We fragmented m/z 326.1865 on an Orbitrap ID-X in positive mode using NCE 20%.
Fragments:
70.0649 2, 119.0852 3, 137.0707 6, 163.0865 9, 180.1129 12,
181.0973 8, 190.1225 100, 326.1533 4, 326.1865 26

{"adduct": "[M+H]+", "neutral_mass": "325.1790", "fragments": "190.1225 C12H16NO+, 180.1129 C9H14N3O+, 163.0865 C9H11N2O+", "formula": "C19H23N3O2", "smiles": "CCC(C(=O)NCCn1cnc(C2CC2)cc1=O)c1ccccc1"}
